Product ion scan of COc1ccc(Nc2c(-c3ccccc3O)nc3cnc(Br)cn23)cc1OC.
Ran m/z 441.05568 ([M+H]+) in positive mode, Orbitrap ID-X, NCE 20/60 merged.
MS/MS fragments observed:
125.05927 9 C7H9O2+
138.05460 10 C7H8NO2+
152.07017 10 C8H10NO2+
174.94984 15
183.95024 5
201.96074 15
277.99237 13
441.05528 100 C20H18BrN4O3+
